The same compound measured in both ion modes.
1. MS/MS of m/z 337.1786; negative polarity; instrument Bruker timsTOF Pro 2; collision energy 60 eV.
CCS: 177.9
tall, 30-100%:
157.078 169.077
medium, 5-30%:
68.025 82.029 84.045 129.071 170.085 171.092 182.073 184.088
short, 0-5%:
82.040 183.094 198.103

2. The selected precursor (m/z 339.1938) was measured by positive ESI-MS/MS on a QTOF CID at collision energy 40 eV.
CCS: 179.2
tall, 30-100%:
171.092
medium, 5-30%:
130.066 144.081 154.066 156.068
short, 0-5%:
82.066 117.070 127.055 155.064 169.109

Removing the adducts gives 338.1859 from 337.1786 as [M-H]-, 338.1865 from 339.1938 as [M+H]+.
{"formula": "C18H22N6O", "fragments": "from the [M-H]- precursor, 182.073 C11H8N3-, 171.092 C11H11N2-, 169.077 C11H9N2-, 157.078 C10H9N2-, 82.029 C4H4NO-", "smiles": "Cc1cccc(-c2[nH]ncc2CN2CCC(O)(Cn3ccnn3)C2)c1", "name": "1-{[5-(3-methylphenyl)-1H-pyrazol-4-yl]methyl}-3-[(1H-1,2,3-triazol-1-yl)methyl]pyrrolidin-3-ol"}
